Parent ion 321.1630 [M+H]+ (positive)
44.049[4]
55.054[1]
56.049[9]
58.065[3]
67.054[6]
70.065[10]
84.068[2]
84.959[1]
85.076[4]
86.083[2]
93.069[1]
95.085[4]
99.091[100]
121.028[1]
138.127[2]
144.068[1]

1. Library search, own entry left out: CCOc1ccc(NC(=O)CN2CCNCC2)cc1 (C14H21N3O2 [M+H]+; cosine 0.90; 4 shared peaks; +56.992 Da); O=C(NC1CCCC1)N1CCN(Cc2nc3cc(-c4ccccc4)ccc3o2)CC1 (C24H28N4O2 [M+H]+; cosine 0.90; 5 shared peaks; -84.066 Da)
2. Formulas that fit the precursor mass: C17H24N2O2S (-0.4 ppm), C14H25FN2O3S (-4.0 ppm), C19H25ClO2 (+4.4 ppm); 16 CHNOPSFCl formulas within 5 ppm
3. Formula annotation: C17H24N2O2S
4. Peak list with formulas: 99.091 C5H11N2+, 95.085 C7H11+, 70.065 C4H8N+, 67.054 C5H7+, 56.049 C3H6N+
5. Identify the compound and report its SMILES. O=S(=O)(c1ccccc1)N1CCN(CC2CC=CCC2)CC1
6. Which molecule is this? 1-(cyclohex-3-en-1-ylmethyl)-4-(phenylsulfonyl)piperazine
7. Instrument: Orbitrap ID-X
8. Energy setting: NCE 60%
